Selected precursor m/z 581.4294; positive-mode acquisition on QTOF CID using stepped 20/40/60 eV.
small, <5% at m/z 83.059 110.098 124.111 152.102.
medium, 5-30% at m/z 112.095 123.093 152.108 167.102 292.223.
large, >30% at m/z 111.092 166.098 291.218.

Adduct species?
[2M+H]+
How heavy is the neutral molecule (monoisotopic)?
290.2107
Which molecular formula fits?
C16H26N4O
Which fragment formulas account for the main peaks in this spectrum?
291.218 C16H27N4O+; 166.098 C8H12N3O+; 111.092 C6H11N2+
Which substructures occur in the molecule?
urea; piperidine; pyrazole
What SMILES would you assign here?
CCc1nn(C)cc1CNC(=O)N1CCCC(C2CC2)C1
